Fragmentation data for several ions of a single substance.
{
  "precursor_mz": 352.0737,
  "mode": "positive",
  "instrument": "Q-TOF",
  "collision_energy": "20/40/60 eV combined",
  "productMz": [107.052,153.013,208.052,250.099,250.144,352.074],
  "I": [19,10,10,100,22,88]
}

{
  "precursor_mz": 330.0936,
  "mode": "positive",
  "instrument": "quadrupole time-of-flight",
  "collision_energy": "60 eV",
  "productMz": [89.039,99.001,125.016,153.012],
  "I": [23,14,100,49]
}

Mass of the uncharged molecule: 329.0845 from 352.0737 as [M+Na]+; 329.0863 from 330.0936 as [M+H]+.
- Elemental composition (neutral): C15H20ClNO3S
- Exercise: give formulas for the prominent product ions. from the [M+Na]+ precursor, 250.099 C14H17ClNO+; 208.052 C11H11ClNO+
- Give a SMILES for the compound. Cc1ccc(C(=O)N(C(C)CS(C)(=O)=O)C2CC2)c(Cl)c1
